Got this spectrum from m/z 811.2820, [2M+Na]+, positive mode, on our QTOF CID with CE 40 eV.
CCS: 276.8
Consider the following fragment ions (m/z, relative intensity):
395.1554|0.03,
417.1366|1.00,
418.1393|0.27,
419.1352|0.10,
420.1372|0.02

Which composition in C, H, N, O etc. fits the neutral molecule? C21H22N4O2S.
